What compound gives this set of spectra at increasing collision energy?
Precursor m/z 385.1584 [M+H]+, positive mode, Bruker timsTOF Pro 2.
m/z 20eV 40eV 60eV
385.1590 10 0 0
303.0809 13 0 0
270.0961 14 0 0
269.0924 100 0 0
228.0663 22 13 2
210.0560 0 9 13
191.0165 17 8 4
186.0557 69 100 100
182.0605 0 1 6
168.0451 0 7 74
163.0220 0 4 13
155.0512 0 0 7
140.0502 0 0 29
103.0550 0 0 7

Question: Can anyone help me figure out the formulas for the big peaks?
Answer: 303.0809 C15H15N2O3S+, 269.0924 C15H13N2O3+, 191.0165 C10H7O2S+, 163.0220 C9H7OS+
Question: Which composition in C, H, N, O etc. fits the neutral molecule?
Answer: C21H24N2O3S
Question: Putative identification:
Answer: 3-[(cyclohexylsulfanyl)methyl]-N-(3,5-dimethyl-1,2-oxazol-4-yl)-1-benzofuran-2-carboxamide
Question: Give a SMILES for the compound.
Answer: c12ccccc1oc(C(=O)Nc1c(C)noc1C)c2CSC1CCCCC1
